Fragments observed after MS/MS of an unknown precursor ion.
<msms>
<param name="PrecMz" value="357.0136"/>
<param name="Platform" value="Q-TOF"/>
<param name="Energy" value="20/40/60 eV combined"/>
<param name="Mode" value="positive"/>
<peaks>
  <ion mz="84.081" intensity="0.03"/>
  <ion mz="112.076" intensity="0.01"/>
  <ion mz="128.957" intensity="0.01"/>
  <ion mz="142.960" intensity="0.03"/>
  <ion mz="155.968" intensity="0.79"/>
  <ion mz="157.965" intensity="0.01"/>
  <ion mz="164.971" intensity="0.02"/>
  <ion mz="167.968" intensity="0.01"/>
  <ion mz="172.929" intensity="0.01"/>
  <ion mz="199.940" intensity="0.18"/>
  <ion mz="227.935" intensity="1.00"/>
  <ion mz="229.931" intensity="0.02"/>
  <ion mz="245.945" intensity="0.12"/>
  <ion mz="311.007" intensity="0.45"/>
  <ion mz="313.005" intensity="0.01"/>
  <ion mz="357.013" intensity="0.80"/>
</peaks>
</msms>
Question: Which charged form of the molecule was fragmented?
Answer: [M+H]+
Question: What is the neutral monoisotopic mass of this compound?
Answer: 356.0056
Question: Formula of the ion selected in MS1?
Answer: C14H14ClN2O3S2+
Question: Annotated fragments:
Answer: 311.007 C13H12ClN2OS2+; 227.935 C8H3ClNOS2+; 199.940 C7H3ClNS2+
Question: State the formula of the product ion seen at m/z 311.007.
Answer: C13H12ClN2OS2+
Question: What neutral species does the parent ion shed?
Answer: CH2O2 (formic acid (or H2O + CO)) to 311.007
Question: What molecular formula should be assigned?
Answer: C14H13ClN2O3S2
Question: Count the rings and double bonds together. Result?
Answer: 9
Question: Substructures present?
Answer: carboxylic acid, amide, pyrrolidine, thiophene, thiazole, aryl chloride
Question: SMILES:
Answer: CC1(C(=O)O)CCN(C(=O)c2csc(-c3ccc(Cl)s3)n2)C1
